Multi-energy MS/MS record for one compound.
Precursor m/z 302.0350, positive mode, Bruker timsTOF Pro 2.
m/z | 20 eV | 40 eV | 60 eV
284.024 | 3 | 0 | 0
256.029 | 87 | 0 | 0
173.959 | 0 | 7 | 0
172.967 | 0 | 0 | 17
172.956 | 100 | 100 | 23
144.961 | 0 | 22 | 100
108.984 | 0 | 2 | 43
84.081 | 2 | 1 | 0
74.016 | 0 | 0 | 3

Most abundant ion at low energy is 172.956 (C7H3Cl2O+); at high energy it is 144.961 (C6H3Cl2+).
ADDUCT	[M+H]+
FORMULA	C13H13Cl2NO3
SMILES	C1(NC(=O)c2cccc(Cl)c2Cl)(C(=O)O)CCCC1
